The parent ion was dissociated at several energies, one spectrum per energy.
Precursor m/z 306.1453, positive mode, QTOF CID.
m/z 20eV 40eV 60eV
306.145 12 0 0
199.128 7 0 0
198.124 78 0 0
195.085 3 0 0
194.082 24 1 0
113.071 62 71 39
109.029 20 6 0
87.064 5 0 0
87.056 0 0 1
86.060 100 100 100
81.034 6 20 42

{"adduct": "[M+H]+", "fragments": "198.124 C9H16N3O2+; 194.082 C10H12NO3+; 113.071 C5H9N2O+; 109.029 C6H5O2+; 86.060 C4H8NO+; 81.034 C5H5O+", "formula": "C15H19N3O4", "smiles": "CC(C)c1nnc(C2COCCN2C(=O)Cc2ccoc2)o1"}
